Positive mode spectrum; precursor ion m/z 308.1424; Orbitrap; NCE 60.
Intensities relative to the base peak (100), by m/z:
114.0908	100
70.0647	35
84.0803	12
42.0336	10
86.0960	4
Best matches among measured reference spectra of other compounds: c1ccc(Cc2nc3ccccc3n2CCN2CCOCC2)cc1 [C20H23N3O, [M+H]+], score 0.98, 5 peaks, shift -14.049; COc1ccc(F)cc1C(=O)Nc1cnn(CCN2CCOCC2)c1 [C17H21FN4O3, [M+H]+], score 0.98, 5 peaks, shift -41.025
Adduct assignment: [M+H]+
Candidate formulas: C15H21N3O2S (-1.1 ppm), C9H20F3N3O5 (-1.2 ppm), C10H22ClN7S (+1.7 ppm), C12H19F2N3O4 (+2.5 ppm), C17H22ClNO2 (+4.0 ppm); 15 CHNOPSFCl formulas within 5 ppm
Predicted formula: C15H21N3O2S
Identify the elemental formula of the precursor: C15H22N3O2S+
Fragmentation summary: 114.0908 C6H12NO+; 86.0960 C5H12N+; 84.0803 C5H10N+; 70.0647 C4H8N+; 42.0336 C2H4N+
What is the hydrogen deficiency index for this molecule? 7
Which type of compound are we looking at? Organoheterocyclic compounds / Benzimidazoles
SMILES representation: CCOc1ccc2nc(SCCN3CCOCC3)[nH]c2c1
Proper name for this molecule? Fabomotizole
